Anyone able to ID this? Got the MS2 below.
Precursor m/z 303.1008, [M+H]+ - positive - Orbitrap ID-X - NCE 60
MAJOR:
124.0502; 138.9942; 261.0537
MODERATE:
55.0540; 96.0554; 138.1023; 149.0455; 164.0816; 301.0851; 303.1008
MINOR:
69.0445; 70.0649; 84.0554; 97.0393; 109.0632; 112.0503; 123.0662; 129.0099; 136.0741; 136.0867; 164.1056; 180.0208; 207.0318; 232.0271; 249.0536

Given [M+H]+, one obtains M = 303.1008 - 1.0073 = 302.0935 Da.
Q: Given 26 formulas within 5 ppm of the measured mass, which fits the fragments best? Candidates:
C15H15ClN4O +0.3 ppm, 100%
C14H15N4O2P +0.9 ppm, 100%
C10H12F2N6O3 -1.2 ppm, 100%
While C15H15ClN4O and C14H15N4O2P explain an equal share of the peaks, the assignment goes to C15H15ClN4O (+0.3 ppm, RDBE 10).
Interpretation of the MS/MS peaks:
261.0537 C12H10ClN4O+, loss of C3H6
138.9942 C7H4ClO+, loss of C8H12N4
124.0502 C5H6N3O+, loss of C10H10ClN
96.0554 C4H6N3+, loss of C11H10ClNO
55.0540 C4H7+, loss of C11H9ClN4O
Parts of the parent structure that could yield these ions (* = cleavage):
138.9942 *C(=O)c1cccc(Cl)c1
124.0502 *C(=O)Nc1cnc(*)nc1
96.0554 *Nc1cnc(*)nc1
55.0540 *CCCC*
Compound: 3-CHLORO-N-[2-(PYRROLIDIN-1-YL)PYRIMIDIN-5-YL]BENZAMIDE. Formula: C15H15ClN4O. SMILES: O=C(Nc1cnc(N2CCCC2)nc1)c1cccc(Cl)c1.
